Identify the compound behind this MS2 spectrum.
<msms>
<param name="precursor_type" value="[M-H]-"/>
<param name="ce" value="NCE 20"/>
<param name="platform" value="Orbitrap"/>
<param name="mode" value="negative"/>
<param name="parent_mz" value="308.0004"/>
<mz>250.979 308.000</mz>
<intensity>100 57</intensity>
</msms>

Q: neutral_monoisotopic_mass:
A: 309.0072
Q: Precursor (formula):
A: C13H8Cl2N3O2-
Q: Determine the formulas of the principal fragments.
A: 250.979 C11H5Cl2N2O-
Q: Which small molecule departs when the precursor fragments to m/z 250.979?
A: C2H3NO
Q: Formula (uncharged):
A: C13H9Cl2N3O2
Q: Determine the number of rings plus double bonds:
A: 10
Q: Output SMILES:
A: c1(C#N)cn(Cc2ccc(Cl)c(Cl)c2)c(=O)n(C)c1=O
